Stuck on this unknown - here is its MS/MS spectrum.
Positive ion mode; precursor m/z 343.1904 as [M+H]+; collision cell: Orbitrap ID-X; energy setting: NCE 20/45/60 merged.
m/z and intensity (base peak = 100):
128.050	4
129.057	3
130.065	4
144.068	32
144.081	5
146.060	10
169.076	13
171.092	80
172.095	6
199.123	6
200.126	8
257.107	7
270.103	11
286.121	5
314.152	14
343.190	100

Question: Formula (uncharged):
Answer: C22H22N4
Question: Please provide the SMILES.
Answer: CCn1c(=NN=c2ccc3ccccc3n2CC)ccc2ccccc21
